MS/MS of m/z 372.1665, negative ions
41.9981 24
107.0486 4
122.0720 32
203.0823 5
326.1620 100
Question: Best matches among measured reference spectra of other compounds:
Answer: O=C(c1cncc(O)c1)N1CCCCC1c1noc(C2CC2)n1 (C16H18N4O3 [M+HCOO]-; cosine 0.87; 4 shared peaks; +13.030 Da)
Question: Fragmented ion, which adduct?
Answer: [M+HCOO]-
Question: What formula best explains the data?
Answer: C17H21N5O2
Question: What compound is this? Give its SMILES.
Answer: c1cc(C(=O)NC(C)c2n[nH]c(CC)n2)cc2c1N(C(C)=O)CC2
Question: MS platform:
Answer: Orbitrap ID-X
Question: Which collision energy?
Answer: merged NCE 15/20/60
